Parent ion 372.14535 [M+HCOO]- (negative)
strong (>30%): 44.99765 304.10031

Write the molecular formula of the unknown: C19H21NO4. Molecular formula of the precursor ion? C20H22NO6-. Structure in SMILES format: c12ccccc1c1c(cc2OC)c(C(=O)OCC)c(C)n1CCO. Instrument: Orbitrap ID-X. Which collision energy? NCE 15.
